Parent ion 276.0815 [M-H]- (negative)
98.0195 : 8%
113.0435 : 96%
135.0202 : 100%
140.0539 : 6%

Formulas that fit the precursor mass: C13H12F5N (-0.8 ppm), C13H15N3O2S (+1.0 ppm), C9H18ClF2NO4 (-1.7 ppm), C12H20ClNO2S (-5.6 ppm), C15H16ClNO2 (+6.6 ppm); 32 CHNOPSFCl formulas within 10 ppm. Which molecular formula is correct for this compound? C13H15N3O2S. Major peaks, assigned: 140.0539 C7H10NS-; 135.0202 C6H3N2O2-. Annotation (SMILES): CC(C)(C)c1ncsc1C(=O)Nc1ncccc1O. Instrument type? Bruker timsTOF Pro 2. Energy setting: 40 eV. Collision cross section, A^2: 163.2.
